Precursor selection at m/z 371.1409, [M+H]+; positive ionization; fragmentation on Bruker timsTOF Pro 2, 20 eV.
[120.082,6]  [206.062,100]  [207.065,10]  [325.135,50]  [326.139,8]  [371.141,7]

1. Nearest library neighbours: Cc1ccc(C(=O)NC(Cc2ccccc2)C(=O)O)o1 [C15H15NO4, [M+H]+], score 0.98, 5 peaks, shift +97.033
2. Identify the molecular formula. C20H19FN2O4
3. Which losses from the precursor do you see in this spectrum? CH2O2 (formic acid (or H2O + CO)) to 325.135
4. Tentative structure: O=C(NC(Cc1ccccc1)C(=O)O)c1cc(N2CCCC2=O)ccc1F
